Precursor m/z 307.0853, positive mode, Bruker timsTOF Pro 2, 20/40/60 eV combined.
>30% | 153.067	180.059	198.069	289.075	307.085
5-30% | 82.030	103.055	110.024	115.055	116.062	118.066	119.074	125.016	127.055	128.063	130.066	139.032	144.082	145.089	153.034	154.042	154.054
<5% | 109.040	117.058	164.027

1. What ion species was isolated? [M+H]+
2. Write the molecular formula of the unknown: C15H15ClN2O3
3. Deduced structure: O=C(Cc1ccon1)N1CCOC(c2cccc(Cl)c2)C1
4. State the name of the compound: 1-[2-(3-chlorophenyl)morpholin-4-yl]-2-(1,2-oxazol-3-yl)ethan-1-one
